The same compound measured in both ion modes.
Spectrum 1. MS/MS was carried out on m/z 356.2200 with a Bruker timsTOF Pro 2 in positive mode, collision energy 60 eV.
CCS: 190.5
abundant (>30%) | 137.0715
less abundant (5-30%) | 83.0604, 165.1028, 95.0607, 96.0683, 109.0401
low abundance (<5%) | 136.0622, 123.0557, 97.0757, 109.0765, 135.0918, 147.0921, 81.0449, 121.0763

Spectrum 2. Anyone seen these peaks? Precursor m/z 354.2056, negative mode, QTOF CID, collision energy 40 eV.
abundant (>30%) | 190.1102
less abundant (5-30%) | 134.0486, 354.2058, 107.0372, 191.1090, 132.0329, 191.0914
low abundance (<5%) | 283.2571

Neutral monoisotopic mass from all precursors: 355.2127 from 356.2200 as [M+H]+; 355.2129 from 354.2056 as [M-H]-.
MolecularFormula: C18H25N7O. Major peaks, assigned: from the [M-H]- precursor, 190.1102 C9H12N5-; 134.0486 C5H4N5-; 132.0329 C5H2N5-. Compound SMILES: Cn1ccnc1C1OCCCC1Nc1ncnc2c1cnn2C(C)(C)C.
